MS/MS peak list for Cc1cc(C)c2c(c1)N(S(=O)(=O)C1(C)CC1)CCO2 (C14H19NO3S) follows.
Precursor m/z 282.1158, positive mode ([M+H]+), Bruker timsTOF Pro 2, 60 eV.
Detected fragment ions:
high [>30%]:
77.0389	91.0547	105.0705	118.0655	121.0657	148.0767
mid [5-30%]:
146.0604	147.0681
Ion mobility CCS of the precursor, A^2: 159.5
